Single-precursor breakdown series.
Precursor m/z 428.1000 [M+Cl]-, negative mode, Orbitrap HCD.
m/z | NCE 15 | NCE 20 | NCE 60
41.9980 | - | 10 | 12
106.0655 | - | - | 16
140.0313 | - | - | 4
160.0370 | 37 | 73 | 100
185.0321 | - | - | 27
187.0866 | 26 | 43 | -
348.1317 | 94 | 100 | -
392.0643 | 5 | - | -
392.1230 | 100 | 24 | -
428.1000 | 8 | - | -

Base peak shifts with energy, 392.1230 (C19H17F3N3O3-) first, then 160.0370 (C7H5F3N-) at the top of the ramp.
{"fragments": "392.1230 C19H17F3N3O3-; 348.1317 C18H17F3N3O-; 185.0321 C8H4F3N2-; 160.0370 C7H5F3N-; 106.0655 C7H8N-; 41.9980 CNO-", "formula": "C19H18F3N3O3", "smiles": "Cc1ccc(N2CC(CNC(=O)Nc3ccccc3C(F)(F)F)OC2=O)cc1"}
